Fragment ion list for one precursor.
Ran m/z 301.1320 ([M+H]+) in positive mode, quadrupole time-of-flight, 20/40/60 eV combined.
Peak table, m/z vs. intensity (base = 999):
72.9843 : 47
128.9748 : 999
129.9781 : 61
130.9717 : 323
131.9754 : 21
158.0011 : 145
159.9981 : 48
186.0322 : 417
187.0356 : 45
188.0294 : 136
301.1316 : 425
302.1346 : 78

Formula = C14H21ClN2O3
Smiles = CC1CN(CCCNC(=O)c2ccc(Cl)o2)CC(C)O1
